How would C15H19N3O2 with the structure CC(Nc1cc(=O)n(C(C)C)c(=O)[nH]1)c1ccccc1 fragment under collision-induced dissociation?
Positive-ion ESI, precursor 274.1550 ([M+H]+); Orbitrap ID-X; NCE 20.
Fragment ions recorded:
105.0695 378
128.0450 751
170.0920 134
232.1076 999
274.1547 424
